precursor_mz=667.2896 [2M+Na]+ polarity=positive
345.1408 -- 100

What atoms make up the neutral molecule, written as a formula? C14H21F3N2O3. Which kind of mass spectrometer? Bruker timsTOF Pro 2. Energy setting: 40 eV. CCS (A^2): 259.3.
